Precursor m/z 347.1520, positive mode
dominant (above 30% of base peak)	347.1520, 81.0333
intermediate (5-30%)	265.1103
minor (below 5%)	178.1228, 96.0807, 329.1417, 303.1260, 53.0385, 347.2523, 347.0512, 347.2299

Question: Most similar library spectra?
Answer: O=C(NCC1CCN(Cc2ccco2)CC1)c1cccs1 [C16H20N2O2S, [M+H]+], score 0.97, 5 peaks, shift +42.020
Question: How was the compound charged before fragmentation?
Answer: [M+H]+
Question: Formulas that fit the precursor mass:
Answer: C10H19FN10OS (-0.2 ppm), C19H23ClN2O2 (-0.2 ppm), C10H25ClFN6O2P (-0.6 ppm), C14H26ClF3N2S (-2.9 ppm); 32 CHNOPSFCl formulas within 5 ppm
Question: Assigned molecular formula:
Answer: C19H23ClN2O2
Question: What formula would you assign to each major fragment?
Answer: 265.1103 C14H18ClN2O+, 81.0333 C5H5O+
Question: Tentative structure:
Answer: O=C(Cc1ccc(Cl)cc1)NCC1CCN(Cc2ccco2)CC1
Question: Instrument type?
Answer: Orbitrap ID-X
Question: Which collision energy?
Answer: NCE 20%
